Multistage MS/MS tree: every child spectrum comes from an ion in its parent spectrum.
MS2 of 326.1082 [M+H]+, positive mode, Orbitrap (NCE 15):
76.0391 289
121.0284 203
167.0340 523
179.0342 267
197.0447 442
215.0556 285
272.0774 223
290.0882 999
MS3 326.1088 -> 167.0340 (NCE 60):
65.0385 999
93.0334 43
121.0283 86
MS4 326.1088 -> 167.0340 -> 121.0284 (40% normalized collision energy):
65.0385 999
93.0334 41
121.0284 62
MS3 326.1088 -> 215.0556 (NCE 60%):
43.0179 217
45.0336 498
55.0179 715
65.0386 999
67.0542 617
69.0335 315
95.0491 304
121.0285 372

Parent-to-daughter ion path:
C11H20NO10+ -(C3H13NO6)-> C8H7O4+ -(CH2O2)-> C7H5O2+
C11H20NO10+ -(C2H9NO4)-> C9H11O6+
Candidate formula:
C11H19NO10
Give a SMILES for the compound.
C(O)(C(O)CO)C1OC(O)(C(=O)O)CC(O)C1NC(=O)CO
Compound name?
3,5-Dideoxy-5-((Hydroxyacetyl)amino)-D-glycero-D-galacto-2-nonulosonic Acid
